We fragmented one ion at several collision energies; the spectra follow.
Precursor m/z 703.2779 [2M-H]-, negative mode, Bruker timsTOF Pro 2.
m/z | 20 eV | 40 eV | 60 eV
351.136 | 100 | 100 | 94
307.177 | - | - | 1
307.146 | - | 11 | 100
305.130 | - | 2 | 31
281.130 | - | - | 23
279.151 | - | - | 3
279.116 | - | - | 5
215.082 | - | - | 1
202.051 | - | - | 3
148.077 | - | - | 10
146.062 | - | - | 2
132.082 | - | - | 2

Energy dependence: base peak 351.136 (C20H19N2O4-) at low CE -> 307.146 (C19H19N2O2-) at high CE.
Q: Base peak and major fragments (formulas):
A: 351.136 C20H19N2O4-; 307.146 C19H19N2O2-; 305.130 C19H17N2O2-; 281.130 C17H17N2O2-; 148.077 C9H10NO-
Q: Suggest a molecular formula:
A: C20H20N2O4
Q: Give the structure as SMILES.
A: CN(C)C(=O)c1cccc(C(=O)Nc2ccc(C3CC3C(=O)O)cc2)c1
Q: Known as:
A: rac-(1R,2R)-2-{4-[3-(dimethylcarbamoyl)benzamido]phenyl}cyclopropane-1-carboxylic acid
